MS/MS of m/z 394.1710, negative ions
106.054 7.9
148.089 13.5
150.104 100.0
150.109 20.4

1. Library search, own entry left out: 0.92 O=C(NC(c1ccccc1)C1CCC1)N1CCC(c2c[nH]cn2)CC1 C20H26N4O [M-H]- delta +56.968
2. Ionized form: [M-H]-
3. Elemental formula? C21H25N5OS
4. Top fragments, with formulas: 150.104 C8H12N3-; 148.089 C8H10N3-; 106.054 C6H6N2-
5. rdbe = 12
6. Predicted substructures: urea; benzene ring; piperidine; pyrazole; thiazole
7. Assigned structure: O=C(NC(C)c1sc(-c2ccccc2)nc1C)N1CCC(c2ccn[nH]2)CC1
8. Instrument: Bruker timsTOF Pro 2
9. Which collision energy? 60 eV
10. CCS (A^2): 203.0
